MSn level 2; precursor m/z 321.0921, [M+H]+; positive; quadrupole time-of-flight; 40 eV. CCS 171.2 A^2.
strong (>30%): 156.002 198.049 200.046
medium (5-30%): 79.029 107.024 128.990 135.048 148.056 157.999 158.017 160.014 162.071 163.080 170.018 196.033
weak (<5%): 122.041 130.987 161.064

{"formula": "C15H14ClFN4O", "smiles": "O=C(NC1CCN(c2ccc(Cl)c(F)c2)C1)c1cnccn1", "name": "N-[1-(4-chloro-3-fluorophenyl)pyrrolidin-3-yl]pyrazine-2-carboxamide"}
